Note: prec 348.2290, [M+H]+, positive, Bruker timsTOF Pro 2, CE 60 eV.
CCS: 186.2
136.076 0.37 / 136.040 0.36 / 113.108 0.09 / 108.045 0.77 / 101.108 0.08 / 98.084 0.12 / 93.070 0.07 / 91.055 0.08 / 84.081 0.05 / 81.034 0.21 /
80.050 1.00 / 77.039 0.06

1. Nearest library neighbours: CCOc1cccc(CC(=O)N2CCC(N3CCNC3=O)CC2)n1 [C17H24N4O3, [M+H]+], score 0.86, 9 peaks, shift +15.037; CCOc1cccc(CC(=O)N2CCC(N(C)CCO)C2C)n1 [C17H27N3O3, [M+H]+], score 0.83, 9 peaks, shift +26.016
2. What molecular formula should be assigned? C19H29N3O3
3. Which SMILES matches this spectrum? C(C(=O)N1CCN(C2CCOCC2)CC1C)c1cccc(OCC)n1
